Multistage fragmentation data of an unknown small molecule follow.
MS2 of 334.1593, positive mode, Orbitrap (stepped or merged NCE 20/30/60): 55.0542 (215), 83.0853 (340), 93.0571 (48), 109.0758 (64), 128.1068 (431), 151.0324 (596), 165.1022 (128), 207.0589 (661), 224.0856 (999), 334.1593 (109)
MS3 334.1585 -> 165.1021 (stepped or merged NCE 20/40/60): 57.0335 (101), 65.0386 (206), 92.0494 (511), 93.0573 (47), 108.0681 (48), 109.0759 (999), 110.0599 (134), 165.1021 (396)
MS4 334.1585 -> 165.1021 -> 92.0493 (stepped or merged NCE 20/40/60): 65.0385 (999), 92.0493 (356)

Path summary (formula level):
C17H24N3O2S+ -(C8H11NOS)-> C9H13N2O+ -(C3H7NO)-> C6H6N+
Adduct: [M+H]+
Formula: C17H23N3O2S
Smiles: CCC(=O)Nc1cccc(NC(=S)NC(=O)C2CCCCC2)c1
Name: N-{[3-(propanoylamino)phenyl]carbamothioyl}cyclohexanecarboxamide
